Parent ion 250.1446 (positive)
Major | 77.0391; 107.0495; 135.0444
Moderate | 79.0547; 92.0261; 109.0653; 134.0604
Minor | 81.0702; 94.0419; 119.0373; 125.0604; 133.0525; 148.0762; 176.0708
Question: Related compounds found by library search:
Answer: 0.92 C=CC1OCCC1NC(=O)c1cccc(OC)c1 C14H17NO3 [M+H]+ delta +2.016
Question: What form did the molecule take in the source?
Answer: [M+H]+
Question: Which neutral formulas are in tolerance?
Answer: C7H19N7OS (+0.6 ppm), C14H19NO3 (+3.3 ppm), C8H20N5O2P (+7.5 ppm); 8 CHNOPSFCl formulas within 10 ppm
Question: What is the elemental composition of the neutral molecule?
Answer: C14H19NO3
Question: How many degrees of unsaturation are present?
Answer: 6
Question: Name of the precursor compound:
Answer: N-(4,4-dimethyloxolan-3-yl)-3-methoxybenzamide
Question: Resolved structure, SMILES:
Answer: COc1cccc(C(=O)NC2COCC2(C)C)c1
Question: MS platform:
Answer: Bruker timsTOF Pro 2
Question: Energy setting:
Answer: 40 eV
